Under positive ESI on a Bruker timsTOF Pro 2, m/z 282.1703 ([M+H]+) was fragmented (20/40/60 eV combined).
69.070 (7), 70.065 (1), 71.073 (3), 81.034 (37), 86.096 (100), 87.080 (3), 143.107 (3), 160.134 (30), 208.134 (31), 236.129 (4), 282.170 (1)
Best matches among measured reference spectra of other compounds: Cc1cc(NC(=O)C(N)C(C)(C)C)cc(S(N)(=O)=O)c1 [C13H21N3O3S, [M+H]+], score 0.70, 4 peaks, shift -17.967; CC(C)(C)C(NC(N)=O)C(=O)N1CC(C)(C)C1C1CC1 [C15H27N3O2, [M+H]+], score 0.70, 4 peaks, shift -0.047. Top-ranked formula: C15H23NO4. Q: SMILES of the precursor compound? CCOC(=O)C(C)(NC(=O)CCc1ccco1)C(C)C. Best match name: ethyl 2-[3-(furan-2-yl)propanamido]-2,3-dimethylbutanoate.
